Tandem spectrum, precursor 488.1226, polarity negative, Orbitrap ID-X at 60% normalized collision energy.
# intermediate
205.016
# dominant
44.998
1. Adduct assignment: [M+HCOO]-
2. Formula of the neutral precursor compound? C22H22ClN3O5
3. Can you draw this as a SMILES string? COc1cc(C(=O)NCCn2nc(-c3ccc(Cl)cc3)ccc2=O)cc(OC)c1OC
